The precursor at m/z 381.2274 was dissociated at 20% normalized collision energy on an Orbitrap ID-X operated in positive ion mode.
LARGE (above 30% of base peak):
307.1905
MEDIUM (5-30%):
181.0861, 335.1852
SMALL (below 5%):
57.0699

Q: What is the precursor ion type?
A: [M+H]+
Q: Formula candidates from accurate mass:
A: C21H32O6 (+0.6 ppm), C15H25FN10O (+1.2 ppm), C19H34F2O3S (+1.2 ppm); 24 CHNOPSFCl formulas within 5 ppm
Q: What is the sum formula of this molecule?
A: C21H32O6
Q: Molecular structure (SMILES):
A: CCCCCCCC(=O)c1cc(OC)c(OC)c(OC)c1CC(=O)OCC
